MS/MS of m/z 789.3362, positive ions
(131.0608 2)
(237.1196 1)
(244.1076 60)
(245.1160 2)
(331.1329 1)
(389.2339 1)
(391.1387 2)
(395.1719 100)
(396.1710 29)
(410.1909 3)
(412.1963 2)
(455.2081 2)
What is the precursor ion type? [2M+H]+. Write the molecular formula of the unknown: C21H22N4O4. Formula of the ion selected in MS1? C42H45N8O8+. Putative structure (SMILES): CCN(CC(=O)Nc1ccc2c(c1)OCCO2)C(=O)CNc1ccc(C#N)cc1. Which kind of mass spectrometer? Bruker timsTOF Pro 2. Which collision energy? 20 eV. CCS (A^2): 272.0.
